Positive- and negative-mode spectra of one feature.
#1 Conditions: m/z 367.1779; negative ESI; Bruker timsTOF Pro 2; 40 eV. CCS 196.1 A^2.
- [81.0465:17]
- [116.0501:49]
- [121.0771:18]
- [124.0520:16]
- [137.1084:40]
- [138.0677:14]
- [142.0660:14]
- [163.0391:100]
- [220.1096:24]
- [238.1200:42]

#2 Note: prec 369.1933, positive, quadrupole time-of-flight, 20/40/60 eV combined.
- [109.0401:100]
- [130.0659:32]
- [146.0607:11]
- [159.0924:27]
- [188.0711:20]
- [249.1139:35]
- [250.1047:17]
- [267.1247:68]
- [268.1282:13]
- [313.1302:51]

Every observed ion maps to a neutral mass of 368.1852 from 367.1779 as [M-H]-, 368.1860 from 369.1933 as [M+H]+.
{"formula": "C20H24N4O3", "fragments": "from the [M+H]+ precursor, 313.1302 C16H17N4O3+, 267.1247 C15H15N4O+, 249.1139 C15H13N4+, 130.0659 C9H8N+, 109.0401 C5H5N2O+", "smiles": "Cc1cc(C(=O)NC(Cc2c[nH]c3ccccc23)C(=O)O)nn1C(C)(C)C"}
